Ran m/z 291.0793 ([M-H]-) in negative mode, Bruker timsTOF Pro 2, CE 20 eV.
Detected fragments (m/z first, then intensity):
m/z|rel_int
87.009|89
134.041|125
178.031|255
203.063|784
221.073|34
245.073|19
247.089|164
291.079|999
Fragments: 247.089 C13H12FN2O2-, 221.073 C11H10FN2O2-, 203.063 C11H8FN2O-, 134.041 C8H5FN-, 87.009 C3H3O3-
Formula: C14H13FN2O4
Groups: carboxylic acid; amide; benzene ring; indole; morpholine; aryl fluoride
Smiles: O=C(O)C1CN(C(=O)c2cc3c(F)cccc3[nH]2)CCO1
